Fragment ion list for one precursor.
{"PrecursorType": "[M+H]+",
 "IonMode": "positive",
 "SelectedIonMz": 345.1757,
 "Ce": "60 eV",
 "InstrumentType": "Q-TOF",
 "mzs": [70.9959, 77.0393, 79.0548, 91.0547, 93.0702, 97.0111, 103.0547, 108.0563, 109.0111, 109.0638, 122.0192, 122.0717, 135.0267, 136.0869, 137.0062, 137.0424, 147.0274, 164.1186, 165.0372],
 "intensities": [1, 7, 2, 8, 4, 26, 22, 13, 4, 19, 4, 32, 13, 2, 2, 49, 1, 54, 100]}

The [M+H]+ assignment implies a neutral mass of 345.1757 - 1.0073 = 344.1684 Da.
Within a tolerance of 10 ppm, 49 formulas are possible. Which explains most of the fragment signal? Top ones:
C15H25FN4O2S +0.6 ppm, 100%
C18H24N4OS +3.9 ppm, 100%
C15H28N4OS2 -5.9 ppm, 100%
Fragment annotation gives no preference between C18H24N4OS and C15H28N4OS2; C18H24N4OS is the formula (+3.9 ppm, RDBE 9).
How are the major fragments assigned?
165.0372 C9H9OS+, loss of C9H16N4
164.1186 C9H14N3+, loss of C9H11NOS
137.0424 C8H9S+, loss of C10H16N4O
135.0267 C8H7S+, loss of C10H18N4O
122.0717 C6H8N3+, loss of C12H17NOS
122.0192 C7H6S+, loss of C11H19N4O
109.0111 C6H5S+, loss of C12H20N4O
108.0563 C5H6N3+, loss of C13H19NOS
97.0111 C5H5S+, loss of C13H20N4O
Candidate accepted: O=C(NCCc1nnc2n1CCCCC2)c1csc2c1CCCC2, C18H24N4OS.
